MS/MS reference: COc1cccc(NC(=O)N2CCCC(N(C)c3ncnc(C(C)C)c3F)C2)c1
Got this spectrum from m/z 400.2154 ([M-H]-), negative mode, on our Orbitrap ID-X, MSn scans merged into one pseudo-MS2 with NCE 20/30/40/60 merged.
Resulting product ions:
strong (>30%): 168.0942 [C8H11FN3-]
medium (5-30%): 82.0661 [C5H8N-] 132.0568 [C7H6N3-] 152.0630 [C7H7FN3-] 231.1131 [C13H15N2O2-]
weak (<5%): 83.0051 148.0879 [C8H10N3-] 153.0710 400.2145 [C21H27FN5O2-]
